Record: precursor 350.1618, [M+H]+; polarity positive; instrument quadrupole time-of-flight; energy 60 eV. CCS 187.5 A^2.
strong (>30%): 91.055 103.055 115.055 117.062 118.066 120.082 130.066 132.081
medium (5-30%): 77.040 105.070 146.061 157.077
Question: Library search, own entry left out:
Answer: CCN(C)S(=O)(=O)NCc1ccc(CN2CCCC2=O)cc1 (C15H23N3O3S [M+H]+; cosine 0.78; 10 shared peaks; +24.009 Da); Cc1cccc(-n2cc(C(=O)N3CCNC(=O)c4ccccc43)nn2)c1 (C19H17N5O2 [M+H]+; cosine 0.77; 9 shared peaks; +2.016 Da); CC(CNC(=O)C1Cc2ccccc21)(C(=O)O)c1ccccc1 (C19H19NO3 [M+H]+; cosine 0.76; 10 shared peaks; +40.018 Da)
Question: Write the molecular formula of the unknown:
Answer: C19H19N5O2
Question: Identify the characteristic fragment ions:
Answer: 120.082 = phenylalanine immonium, 91.055 = benzyl/tropylium, 77.040 = phenyl
Question: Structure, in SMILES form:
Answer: NC(=O)C(Cc1ccccc1)NC(=O)Cn1cc(-c2ccccc2)nn1
